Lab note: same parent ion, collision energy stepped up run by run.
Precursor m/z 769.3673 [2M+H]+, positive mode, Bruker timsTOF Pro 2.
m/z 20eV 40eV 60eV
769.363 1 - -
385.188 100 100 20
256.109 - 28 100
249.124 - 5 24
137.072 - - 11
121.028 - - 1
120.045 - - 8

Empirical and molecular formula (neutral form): C20H24N4O4. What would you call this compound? 1-[4-(3-propyl-1H-pyrazole-5-amido)benzoyl]piperidine-4-carboxylic acid. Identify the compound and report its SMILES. CCCc1cc(C(=O)Nc2ccc(C(=O)N3CCC(C(=O)O)CC3)cc2)[nH]n1.
